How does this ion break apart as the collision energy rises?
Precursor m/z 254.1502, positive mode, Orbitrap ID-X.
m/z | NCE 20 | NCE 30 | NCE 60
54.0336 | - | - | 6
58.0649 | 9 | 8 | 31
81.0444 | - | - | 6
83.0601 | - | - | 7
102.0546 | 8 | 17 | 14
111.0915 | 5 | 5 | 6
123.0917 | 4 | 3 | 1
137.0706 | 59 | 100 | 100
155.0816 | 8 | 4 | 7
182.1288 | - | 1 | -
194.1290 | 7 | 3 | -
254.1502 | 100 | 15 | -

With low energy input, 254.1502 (C12H20N3O3+) is the prominent product ion; with high energy input, 137.0706 (C7H9N2O+) is.
Adduct: [M+H]+
Fragments: 137.0706 C7H9N2O+; 102.0546 C4H8NO2+; 58.0649 C3H8N+
Formula: C12H19N3O3
Smiles: CCc1cc(C(=O)N(CC)CCC(=O)O)n(C)n1
